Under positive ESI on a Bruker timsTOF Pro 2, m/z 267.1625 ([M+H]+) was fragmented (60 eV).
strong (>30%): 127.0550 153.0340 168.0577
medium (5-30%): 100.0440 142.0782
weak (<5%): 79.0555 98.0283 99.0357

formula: C13H19FN4O
groups: amide, aniline nitrogen, pyrimidine, aryl fluoride
smiles: Fc1c(CC)ncnc1NC1CCCCC1C(N)=O
